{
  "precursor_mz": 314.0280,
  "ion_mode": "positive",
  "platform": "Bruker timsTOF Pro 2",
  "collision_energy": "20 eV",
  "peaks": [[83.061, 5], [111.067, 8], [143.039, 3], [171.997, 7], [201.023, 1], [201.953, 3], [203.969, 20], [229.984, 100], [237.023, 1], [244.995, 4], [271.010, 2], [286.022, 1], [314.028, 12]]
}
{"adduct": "[M+H]+", "formula": "C11H9ClFN5OS", "smiles": "CC(Sc1nc2cc(F)cc(Cl)c2o1)c1nnnn1C"}
